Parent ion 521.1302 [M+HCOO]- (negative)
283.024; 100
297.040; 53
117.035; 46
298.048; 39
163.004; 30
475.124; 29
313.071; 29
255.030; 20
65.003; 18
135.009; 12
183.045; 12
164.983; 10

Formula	C23H24O11
Class	Flavonoids
Np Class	Shikimates and Phenylpropanoids; Flavonoids; Flavones
Name	linaroside
Smiles	COc1ccc(-c2cc(=O)c3c(O)c(OC)c(OC4OC(CO)C(O)C(O)C4O)cc3o2)cc1
Reported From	Linaria sessilis, Linaria kokanica, Lantana camara and others
Instrument	Orbitrap ID-X, MSn scans merged into one pseudo-MS2
Collision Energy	stepped or merged NCE 15/20/40/60
